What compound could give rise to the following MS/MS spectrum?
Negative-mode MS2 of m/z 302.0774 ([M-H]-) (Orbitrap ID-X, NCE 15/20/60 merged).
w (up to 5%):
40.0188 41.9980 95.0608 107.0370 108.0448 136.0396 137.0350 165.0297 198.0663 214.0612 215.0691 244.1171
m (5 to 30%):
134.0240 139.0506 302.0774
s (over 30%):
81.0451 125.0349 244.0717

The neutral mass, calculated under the [M-H]- assumption, is 302.0774 + 1.0073 = 303.0847 Da.
For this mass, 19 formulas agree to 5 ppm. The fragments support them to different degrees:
C9H14ClN7O3 0.0 ppm, 100%
C9H13F4N3O4 +1.5 ppm, 95%
C12H15F2N3O2S -2.1 ppm, 98%
C14H13N3O5 -2.8 ppm, 100%
Candidate C14H13N3O5 preferred (-2.8 ppm, RDBE 10); candidates such as C9H14ClN7O3 achieve the same coverage only with more heteroatom kinds.
With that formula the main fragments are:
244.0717 C12H10N3O3-, loss of C2H2O2
139.0506 C6H7N2O2-, loss of C8H5NO3
136.0396 C7H6NO2-, loss of C7H6N2O3
134.0240 C7H4NO2-, loss of C7H8N2O3
125.0349 C5H5N2O2-, loss of C9H7NO3
81.0451 C4H5N2-, loss of C10H7NO5
40.0188 C2H2N-, loss of C12H10N2O5
These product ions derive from c1(C(=O)OCC(=O)Nc2ccc3c(c2)OCO3)cc(C)[nH]n1, molecular formula C14H13N3O5.
